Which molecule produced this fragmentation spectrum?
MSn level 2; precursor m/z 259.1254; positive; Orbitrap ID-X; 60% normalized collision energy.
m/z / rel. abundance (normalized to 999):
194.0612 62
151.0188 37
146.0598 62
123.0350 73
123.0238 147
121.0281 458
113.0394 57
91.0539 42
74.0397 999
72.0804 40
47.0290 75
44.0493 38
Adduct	[M+H]+
Formula	C12H16F2N2O2
Groups	amide, secondary amine, benzene ring
Smiles	CCNCCNC(=O)c1ccccc1OC(F)F
